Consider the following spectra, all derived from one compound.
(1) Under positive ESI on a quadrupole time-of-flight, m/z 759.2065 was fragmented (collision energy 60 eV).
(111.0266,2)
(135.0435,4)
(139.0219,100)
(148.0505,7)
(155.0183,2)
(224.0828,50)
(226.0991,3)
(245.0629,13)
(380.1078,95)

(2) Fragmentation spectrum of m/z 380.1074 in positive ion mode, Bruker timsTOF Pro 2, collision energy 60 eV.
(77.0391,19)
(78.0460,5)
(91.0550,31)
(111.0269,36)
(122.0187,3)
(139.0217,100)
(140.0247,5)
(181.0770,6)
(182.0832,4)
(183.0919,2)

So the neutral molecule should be 379.0996 from 759.2065 as [2M+H]+, 379.1001 from 380.1074 as [M+H]+.
{"formula": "C20H17N3O3S", "fragments": "from the [M+H]+ precursor, 139.0217 C7H7OS+, 111.0269 C6H7S+, 91.0550 C7H7+, 77.0391 C6H5+", "smiles": "n12ccccc1nn(Cc1ccc(S(=O)(=O)c3ccc(C)cc3)cc1)c2=O"}
